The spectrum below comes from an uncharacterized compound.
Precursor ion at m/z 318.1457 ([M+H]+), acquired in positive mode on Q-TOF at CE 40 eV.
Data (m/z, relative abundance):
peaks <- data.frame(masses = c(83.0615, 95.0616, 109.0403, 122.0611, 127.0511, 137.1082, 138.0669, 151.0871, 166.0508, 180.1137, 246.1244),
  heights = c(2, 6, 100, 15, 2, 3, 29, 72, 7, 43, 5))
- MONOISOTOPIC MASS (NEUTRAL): 317.1376
- Ion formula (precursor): C16H20N3O4+
- Which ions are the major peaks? 180.1137 C9H14N3O+, 151.0871 C8H11N2O+, 109.0403 C5H5N2O+
- Formula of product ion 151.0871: C8H11N2O+
- Loss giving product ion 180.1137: C7H6O3
- Formula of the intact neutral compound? C16H19N3O4
- How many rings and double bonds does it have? 9
- Notes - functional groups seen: carboxylic acid; amide; furan; pyrazole
- Give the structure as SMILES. CCCn1ncc(C(=O)N2CCc3occc3C2C(=O)O)c1C
